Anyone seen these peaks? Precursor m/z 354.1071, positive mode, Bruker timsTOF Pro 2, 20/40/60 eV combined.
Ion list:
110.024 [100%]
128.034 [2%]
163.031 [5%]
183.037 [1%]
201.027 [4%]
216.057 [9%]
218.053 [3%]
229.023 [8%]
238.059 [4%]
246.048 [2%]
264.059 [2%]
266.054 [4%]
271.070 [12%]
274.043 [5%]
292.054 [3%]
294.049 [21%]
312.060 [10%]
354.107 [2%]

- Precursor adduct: [M+H]+
- Deduce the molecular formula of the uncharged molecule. C16H14F3N3O3
- Can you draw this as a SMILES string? Cc1cc(-c2nc(-c3ccc(OC(C)C)cc3C(F)(F)F)no2)no1
- Identity: 5-(5-methyl-1,2-oxazol-3-yl)-3-[4-(propan-2-yloxy)-2-(trifluoromethyl)phenyl]-1,2,4-oxadiazole
